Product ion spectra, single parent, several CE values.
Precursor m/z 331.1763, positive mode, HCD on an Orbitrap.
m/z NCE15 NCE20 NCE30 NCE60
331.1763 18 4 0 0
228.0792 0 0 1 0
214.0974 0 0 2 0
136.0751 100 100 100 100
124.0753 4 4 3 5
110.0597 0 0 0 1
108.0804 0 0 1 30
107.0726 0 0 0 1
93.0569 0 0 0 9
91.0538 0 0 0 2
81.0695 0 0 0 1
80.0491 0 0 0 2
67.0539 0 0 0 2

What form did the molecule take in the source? [M+H]+
Top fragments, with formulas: 136.0751 C8H10NO+, 108.0804 C7H10N+
Anyone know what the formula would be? C17H22N4O3
Structure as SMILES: Cc1cc(C)c(CNC(=O)c2n[nH]c3c2CC(C)OC3C)c(=O)[nH]1
